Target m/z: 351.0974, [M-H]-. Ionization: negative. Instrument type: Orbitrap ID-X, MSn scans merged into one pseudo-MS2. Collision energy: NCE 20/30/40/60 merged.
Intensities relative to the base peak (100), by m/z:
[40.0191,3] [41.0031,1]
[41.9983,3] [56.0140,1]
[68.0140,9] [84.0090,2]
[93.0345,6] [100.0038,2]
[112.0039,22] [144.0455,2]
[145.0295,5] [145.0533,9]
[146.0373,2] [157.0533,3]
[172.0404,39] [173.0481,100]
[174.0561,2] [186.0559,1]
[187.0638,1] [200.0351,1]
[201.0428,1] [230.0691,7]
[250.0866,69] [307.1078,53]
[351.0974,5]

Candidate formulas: C14H25ClN2O2S2 (+0.2 ppm), C9H17ClF4N6O2 (+2.6 ppm), C19H16N2O5 (-3.5 ppm); 52 CHNOPSFCl formulas within 5 ppm. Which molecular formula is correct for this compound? C19H16N2O5. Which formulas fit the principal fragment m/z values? 307.1078 C18H15N2O3-, 250.0866 C16H12NO2-, 173.0481 C10H7NO2-. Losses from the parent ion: CO2 (carbon dioxide) to 307.1078. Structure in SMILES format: Cc1nc(C(=O)NCC(=O)O)c(O)c2ccc(Oc3ccccc3)cc12. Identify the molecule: Roxadustat.
